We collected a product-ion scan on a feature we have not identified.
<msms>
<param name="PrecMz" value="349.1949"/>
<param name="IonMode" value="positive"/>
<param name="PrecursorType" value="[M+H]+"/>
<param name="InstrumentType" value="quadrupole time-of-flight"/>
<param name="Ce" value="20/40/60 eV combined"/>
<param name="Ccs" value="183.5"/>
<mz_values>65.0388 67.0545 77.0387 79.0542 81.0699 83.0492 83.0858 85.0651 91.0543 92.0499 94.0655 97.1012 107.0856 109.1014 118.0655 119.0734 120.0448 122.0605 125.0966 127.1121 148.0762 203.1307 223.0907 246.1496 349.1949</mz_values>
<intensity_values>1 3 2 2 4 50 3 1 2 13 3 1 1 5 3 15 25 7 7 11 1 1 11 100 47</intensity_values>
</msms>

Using [M+H]+, the arithmetic 349.1949 - 1.0073 gives 348.1876 Da for M.
Exam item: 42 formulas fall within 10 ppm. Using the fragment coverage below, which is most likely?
C19H28N2O2S +1.4 ppm, 100%
C12H25FN8OS +5.8 ppm, 100%
C10H25N10O2P -6.7 ppm, 96%
C11H25ClN10O -7.2 ppm, 85%
C19H25FN2O3 +7.8 ppm, 96%
Rather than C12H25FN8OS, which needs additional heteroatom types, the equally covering C19H28N2O2S is selected (+1.4 ppm, RDBE 7).
Explaining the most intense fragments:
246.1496 C15H20NO2+, loss of C4H9NS
223.0907 C11H15N2OS+, loss of C8H14O
127.1121 C8H15O+, loss of C11H14N2OS
125.0966 C8H13O+, loss of C11H16N2OS
122.0605 C7H8NO+, loss of C12H21NOS
120.0448 C7H6NO+, loss of C12H23NOS
119.0734 C8H9N+, loss of C11H20NO2S
92.0499 C6H6N+, loss of C13H23NO2S
83.0492 C5H7O+, loss of C14H22N2OS
The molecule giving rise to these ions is CC(CC1CCOCC1)Nc1cccc(C(=O)N2CCSCC2)c1 (C19H28N2O2S).
